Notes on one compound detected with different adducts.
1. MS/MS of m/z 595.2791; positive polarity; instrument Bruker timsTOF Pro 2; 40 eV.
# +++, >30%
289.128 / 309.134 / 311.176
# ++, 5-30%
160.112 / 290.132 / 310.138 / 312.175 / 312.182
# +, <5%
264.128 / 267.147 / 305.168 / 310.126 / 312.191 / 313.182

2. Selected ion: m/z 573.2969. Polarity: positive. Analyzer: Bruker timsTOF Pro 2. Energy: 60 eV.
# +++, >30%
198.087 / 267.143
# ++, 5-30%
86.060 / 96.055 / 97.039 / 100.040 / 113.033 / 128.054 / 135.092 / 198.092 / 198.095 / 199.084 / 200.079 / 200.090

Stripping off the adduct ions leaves 286.1449 from 595.2791 as [2M+Na]+, 286.1448 from 573.2969 as [2M+H]+.
Assigned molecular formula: C12H19FN4O3. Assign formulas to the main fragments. from the [2M+H]+ precursor, 198.087 C8H12N3O3+; 113.033 C4H5N2O2+; 100.040 C4H6NO2+; 97.039 C4H5N2O+; 86.060 C4H8NO+. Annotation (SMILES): Cc1noc(COCC(=O)N2CCNCC(C)(F)C2)n1. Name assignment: 1-(6-fluoro-6-methyl-1,4-diazepan-1-yl)-2-[(3-methyl-1,2,4-oxadiazol-5-yl)methoxy]ethan-1-one.
